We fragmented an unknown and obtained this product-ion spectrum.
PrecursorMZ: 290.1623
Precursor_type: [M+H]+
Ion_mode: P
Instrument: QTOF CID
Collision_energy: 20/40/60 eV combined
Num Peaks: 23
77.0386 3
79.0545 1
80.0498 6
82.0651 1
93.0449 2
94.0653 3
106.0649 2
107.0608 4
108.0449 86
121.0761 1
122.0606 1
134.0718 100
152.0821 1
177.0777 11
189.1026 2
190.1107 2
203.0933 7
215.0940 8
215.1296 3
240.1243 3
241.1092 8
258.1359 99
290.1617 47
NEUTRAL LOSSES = CH4O (methanol) to 258.1359
FORMULA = C14H19N5O2
SMILES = C1C(NC(=O)c2ccn(C)c2)CCc2nc(COC)nn21
